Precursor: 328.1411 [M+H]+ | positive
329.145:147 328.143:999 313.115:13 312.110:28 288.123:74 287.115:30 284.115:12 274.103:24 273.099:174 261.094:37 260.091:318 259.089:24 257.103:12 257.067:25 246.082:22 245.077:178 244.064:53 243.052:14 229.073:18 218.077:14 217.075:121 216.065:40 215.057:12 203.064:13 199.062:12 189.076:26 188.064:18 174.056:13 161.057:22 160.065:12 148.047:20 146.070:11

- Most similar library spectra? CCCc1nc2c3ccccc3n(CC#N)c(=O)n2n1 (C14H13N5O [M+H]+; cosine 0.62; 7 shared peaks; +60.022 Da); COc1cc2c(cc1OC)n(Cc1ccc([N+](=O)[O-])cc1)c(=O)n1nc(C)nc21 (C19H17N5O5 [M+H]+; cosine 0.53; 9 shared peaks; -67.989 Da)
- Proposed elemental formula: C16H17N5O3
- Formula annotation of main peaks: 288.123 C14H16N4O3+, 273.099 C13H13N4O3+, 244.064 C14H6N5+
- Please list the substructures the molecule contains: methoxy, nitrile, benzene ring, pyrimidine
- Identify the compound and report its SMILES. CCCc1nc2c3cc(OC)c(OC)cc3n(CC#N)c(=O)n2n1
- Instrument: Bruker timsTOF Pro 2
- Energy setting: stepped 20/40/60 eV
- Collision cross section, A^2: 180.9
